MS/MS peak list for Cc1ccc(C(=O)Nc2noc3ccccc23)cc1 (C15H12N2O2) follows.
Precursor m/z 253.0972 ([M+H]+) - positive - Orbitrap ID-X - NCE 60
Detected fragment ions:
- SMALL PEAKS: 65.038
- MID-SIZE PEAKS: 119.060 [C7H7N2+]
- BIG PEAKS: 91.054 [C7H7+] 109.064 119.049 [C8H7O+]
